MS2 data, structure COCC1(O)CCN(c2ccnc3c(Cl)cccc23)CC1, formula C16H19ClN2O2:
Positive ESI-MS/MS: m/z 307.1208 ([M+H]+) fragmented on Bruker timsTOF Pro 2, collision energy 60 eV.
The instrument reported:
191.038;100%
155.061;51%
156.069;37%
190.030;22%
163.019;17%
205.054;16%
128.050;15%
177.035;13%
164.027;12%
129.058;11%
245.085;9%
261.080;9%
179.038;8%
203.038;8%
